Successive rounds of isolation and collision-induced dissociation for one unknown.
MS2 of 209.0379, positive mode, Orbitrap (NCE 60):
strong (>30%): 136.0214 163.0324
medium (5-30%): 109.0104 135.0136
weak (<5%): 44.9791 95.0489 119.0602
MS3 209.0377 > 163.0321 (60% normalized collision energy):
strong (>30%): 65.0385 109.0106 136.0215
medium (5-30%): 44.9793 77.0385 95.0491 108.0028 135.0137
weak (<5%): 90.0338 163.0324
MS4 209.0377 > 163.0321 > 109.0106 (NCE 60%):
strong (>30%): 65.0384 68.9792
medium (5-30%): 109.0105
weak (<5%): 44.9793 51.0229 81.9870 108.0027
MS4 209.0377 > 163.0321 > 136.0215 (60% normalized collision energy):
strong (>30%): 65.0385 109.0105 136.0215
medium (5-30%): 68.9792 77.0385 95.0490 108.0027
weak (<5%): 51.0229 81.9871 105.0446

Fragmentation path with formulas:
C9H9N2O2S+ -(CH2O2)-> C8H7N2S+ -(C2H2N2)-> C6H5S+
C9H9N2O2S+ -(CH2O2)-> C8H7N2S+ -(CHN)-> C7H6NS+
- Which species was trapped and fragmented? [M+H]+
- Molecular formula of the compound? C9H8N2O2S
- Connectivity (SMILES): O=C(O)CNc1nc2ccccc2s1
